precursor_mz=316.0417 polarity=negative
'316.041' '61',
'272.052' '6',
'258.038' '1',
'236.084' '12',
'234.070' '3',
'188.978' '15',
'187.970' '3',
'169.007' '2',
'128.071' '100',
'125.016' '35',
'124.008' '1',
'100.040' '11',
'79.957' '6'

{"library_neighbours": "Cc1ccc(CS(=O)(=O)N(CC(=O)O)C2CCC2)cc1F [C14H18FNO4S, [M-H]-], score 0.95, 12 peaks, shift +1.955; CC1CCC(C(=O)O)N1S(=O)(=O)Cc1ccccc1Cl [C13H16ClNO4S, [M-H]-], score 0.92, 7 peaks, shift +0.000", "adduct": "[M-H]-", "neutral_mass": "317.0489", "candidate_formulas": "C13H16ClNO4S (+0.4 ppm), C19H8FNO3 (+0.5 ppm), C17H10F3NS (+1.2 ppm); 70 CHNOPSFCl formulas within 10 ppm", "formula": "C13H16ClNO4S", "precursor_ion": "C13H15ClNO4S-", "fragments": "188.978 C7H6ClO2S-, 128.071 C6H10NO2-, 125.016 C7H6Cl-", "smiles": "O=C(O)CN(C1CCC1)S(=O)(=O)Cc1ccccc1Cl", "instrument": "Bruker timsTOF Pro 2", "collision_energy": "20/40/60 eV combined", "ccs": "243.5"}
